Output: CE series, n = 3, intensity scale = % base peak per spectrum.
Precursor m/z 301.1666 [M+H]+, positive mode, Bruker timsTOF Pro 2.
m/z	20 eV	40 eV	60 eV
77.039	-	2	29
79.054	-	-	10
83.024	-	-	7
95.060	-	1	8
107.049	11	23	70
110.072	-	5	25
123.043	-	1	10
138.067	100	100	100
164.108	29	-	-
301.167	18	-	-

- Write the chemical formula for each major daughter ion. 164.108 C10H14NO+, 138.067 C6H8N3O+, 110.072 C5H8N3+, 107.049 C7H7O+, 77.039 C6H5+
- Based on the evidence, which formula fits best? C16H20N4O2
- Propose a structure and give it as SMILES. Cc1cc(NC(=O)N(Cc2cccc(O)c2)C2CC2)n(C)n1
